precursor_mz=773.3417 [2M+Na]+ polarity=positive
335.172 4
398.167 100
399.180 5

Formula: C17H24F3N3O3
Smiles: CCc1[nH]c(C(=O)N2CCCN(CC(F)(F)F)CC2)c(C)c1C(=O)OC
Instrument: Bruker timsTOF Pro 2
Collision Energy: 20/40/60 eV combined
Ccs: 264.4
